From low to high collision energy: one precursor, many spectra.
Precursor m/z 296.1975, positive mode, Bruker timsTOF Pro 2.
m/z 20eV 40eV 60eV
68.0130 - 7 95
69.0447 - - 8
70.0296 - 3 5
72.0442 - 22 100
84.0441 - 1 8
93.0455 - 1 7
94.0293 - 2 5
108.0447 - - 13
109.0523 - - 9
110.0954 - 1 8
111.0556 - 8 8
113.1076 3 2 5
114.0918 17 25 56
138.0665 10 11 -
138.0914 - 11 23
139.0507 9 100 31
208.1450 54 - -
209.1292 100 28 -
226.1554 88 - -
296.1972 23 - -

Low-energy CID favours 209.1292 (C11H17N2O2+), whereas high-energy CID favours 72.0442 (C3H6NO+).
1. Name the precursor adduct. [M+H]+
2. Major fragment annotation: 226.1554 C11H20N3O2+; 209.1292 C11H17N2O2+; 208.1450 C11H18N3O+; 139.0507 C6H7N2O2+; 138.0914 C8H12NO+; 138.0665 C6H8N3O+; 114.0918 C6H12NO+; 108.0447 C6H6NO+
3. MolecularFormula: C15H25N3O3
4. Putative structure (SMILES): CCC(CC)c1cc(C(=O)NCCNC(=O)C(C)C)on1
5. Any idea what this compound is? 2-methyl-N-(2-{[3-(pentan-3-yl)-1,2-oxazol-5-yl]formamido}ethyl)propanamide
